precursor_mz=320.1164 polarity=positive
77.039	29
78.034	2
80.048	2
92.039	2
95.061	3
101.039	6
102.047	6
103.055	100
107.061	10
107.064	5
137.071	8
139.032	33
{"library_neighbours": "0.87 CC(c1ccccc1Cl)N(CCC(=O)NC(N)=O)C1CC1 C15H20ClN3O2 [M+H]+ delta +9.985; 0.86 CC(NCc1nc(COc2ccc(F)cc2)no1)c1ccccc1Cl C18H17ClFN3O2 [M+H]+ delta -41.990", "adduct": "[M+H]+", "candidate_formulas": "C11H15F2N5O4 (-0.3 ppm), C16H18ClN3O2 (+1.2 ppm), C9H15ClFN9O (+6.0 ppm); 55 CHNOPSFCl formulas within 10 ppm", "formula": "C16H18ClN3O2", "precursor_ion": "C16H19ClN3O2+", "groups": "amide; benzene ring; pyrazole; aryl chloride", "smiles": "CC(NC(=O)Cn1cc2c(n1)CCOC2)c1ccc(Cl)cc1", "instrument": "Bruker timsTOF Pro 2", "collision_energy": "60 eV", "ccs": "174.0"}
